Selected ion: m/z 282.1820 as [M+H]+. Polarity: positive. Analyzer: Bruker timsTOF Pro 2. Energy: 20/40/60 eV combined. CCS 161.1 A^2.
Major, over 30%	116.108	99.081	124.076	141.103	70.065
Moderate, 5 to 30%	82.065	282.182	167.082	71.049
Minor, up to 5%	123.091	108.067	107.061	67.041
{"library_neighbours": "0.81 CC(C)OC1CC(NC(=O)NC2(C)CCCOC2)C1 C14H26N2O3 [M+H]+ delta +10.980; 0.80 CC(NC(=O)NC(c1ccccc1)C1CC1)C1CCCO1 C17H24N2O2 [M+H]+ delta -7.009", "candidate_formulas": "C14H23N3O3 (+2.8 ppm), C14H23F4N (-6.9 ppm), C14H26ClF2N (+9.0 ppm), C11H27N3O3S (-9.2 ppm); 11 CHNOPSFCl formulas within 10 ppm", "formula": "C14H23N3O3", "fragments": "167.082 C8H11N2O2+; 141.103 C7H13N2O+; 124.076 C7H10NO+; 116.108 C6H14NO+; 99.081 C6H11O+; 82.065 C5H8N+; 71.049 C4H7O+; 70.065 C4H8N+", "name": "1-[2-(3,5-dimethyl-1,2-oxazol-4-yl)ethyl]-3-[(1s,3s)-3-ethoxycyclobutyl]urea", "smiles": "CCOC1CC(NC(=O)NCCc2c(C)noc2C)C1"}
